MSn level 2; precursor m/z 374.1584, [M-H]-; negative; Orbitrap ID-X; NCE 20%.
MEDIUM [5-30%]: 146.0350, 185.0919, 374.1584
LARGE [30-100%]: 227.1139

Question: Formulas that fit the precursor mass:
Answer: C16H21N7O4 (+0.5 ppm), C15H31ClFNO4S (+2.8 ppm), C11H30ClN7OS2 (+4.0 ppm), C17H22FN7S (+4.1 ppm), C12H29N3O8S (-5.0 ppm); 38 CHNOPSFCl formulas within 5 ppm
Question: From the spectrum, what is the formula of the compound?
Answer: C16H21N7O4
Question: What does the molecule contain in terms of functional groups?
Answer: carboxylic acid, amide, guanidine, benzene ring
Question: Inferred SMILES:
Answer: NC(N)=NCCCC(NC(=O)CCn1nnc2ccccc2c1=O)C(=O)O
